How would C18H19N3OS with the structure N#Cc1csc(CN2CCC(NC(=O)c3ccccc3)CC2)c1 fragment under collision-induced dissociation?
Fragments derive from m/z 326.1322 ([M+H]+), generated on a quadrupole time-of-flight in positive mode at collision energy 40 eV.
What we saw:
# peak_mz,I
77.0386,0.16
82.0651,0.03
105.0337,0.57
122.0062,1.00
205.0795,0.04
Ion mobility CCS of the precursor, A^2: 181.0
